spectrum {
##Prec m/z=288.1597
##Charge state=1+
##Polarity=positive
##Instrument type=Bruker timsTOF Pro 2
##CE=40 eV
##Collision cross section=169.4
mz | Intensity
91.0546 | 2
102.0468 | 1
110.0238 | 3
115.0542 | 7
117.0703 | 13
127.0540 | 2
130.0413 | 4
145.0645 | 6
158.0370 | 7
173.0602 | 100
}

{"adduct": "[M+H]+", "formula": "C17H21NO3", "smiles": "CCc1oc2ccccc2c1C(=O)NCC1CCOCC1"}
